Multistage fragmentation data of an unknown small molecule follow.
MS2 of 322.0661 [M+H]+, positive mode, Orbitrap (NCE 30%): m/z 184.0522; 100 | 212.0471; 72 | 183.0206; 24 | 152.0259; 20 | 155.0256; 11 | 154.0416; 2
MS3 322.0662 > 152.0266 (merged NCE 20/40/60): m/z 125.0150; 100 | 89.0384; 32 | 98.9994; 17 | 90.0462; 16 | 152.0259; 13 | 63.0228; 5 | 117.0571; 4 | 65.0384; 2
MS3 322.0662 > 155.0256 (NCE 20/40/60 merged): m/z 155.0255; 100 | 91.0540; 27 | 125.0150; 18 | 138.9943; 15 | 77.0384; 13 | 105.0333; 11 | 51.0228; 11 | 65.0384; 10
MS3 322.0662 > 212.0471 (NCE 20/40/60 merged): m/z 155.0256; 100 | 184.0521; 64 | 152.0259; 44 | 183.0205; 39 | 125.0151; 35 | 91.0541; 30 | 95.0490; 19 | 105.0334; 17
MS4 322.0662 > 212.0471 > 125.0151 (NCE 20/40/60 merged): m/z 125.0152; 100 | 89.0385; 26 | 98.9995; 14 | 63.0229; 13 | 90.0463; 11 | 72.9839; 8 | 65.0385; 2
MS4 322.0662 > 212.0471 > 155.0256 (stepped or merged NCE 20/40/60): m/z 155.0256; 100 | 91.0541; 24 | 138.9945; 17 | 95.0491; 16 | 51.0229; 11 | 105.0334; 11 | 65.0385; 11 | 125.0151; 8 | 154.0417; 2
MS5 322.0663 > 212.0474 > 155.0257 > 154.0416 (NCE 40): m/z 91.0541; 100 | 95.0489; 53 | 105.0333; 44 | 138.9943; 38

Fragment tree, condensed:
C16H17ClNO2S+ -(C8H10O2S)-> C8H7ClN+
C16H17ClNO2S+ -(C8H9NOS)-> C8H8ClO+
C16H17ClNO2S+ -(C6H6S)-> C10H11ClNO2+ -(C3H5NO2)-> C7H6Cl+
C16H17ClNO2S+ -(C6H6S)-> C10H11ClNO2+ -(C2H3NO)-> C8H8ClO+
{"formula": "C16H16ClNO2S", "smiles": "COC(=O)C(c1ccccc1Cl)N1CCc2sccc2C1", "name": "clopidogrel"}
